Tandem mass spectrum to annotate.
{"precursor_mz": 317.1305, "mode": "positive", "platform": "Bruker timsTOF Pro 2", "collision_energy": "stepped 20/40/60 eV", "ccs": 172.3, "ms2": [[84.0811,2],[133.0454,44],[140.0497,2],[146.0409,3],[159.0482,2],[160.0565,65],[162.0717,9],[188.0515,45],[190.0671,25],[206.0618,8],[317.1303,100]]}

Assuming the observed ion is [M+H]+, M is 317.1305 - 1.0073 = 316.1232 Da.
Only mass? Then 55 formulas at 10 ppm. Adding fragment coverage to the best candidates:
C8H19F2N6O3P +2.5 ppm, 98%
C17H17FN2O3 +2.9 ppm, 98%
C8H22FN6O2PS -4.5 ppm, 96%
Tied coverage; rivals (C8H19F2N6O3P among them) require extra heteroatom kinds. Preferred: C17H17FN2O3, +2.9 ppm, RDBE 10.
Identify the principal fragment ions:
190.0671 C11H9FNO+, loss of C6H9NO2
188.0515 C11H7FNO+, loss of C6H11NO2
162.0717 C10H9FN+, loss of C7H9NO3
160.0565 C10H7FN+, loss of C7H11NO3
146.0409 C9H5FN+, loss of C8H13NO3
Proposed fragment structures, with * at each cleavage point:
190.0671 *C(=O)c1cc2ccc(F)cc2nc1C
188.0515 *C(=O)c1cc2ccc(F)cc2nc1C
162.0717 *c1cc2ccc(F)cc2nc1C
160.0565 *c1cc2ccc(F)cc2nc1C
The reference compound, Cc1nc2cc(F)ccc2cc1C(=O)N1CCCCC1C(=O)O, has the formula C17H17FN2O3.
